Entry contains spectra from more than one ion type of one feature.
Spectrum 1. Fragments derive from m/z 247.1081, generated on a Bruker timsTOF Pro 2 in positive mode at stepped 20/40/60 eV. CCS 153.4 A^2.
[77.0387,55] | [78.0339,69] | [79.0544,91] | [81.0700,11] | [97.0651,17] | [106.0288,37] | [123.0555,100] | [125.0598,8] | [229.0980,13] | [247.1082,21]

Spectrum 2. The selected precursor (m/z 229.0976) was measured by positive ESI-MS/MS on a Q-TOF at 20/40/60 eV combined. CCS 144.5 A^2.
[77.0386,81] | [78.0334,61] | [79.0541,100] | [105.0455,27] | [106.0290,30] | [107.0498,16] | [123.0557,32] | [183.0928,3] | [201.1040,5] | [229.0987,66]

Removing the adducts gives 246.1008 from 247.1081 as [M+H]+, 246.1009 from 229.0976 as [M+H-H2O]+.
FORMULA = C13H14N2O3
FRAGMENTS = from the [M+H-H2O]+ precursor, 123.0557 C6H7N2O+, 106.0290 C6H4NO+, 79.0541 C6H7+, 78.0334 C5H4N+, 77.0386 C6H5+
SMILES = O=C(NC1CC(C(=O)O)C2CC12)c1ccccn1
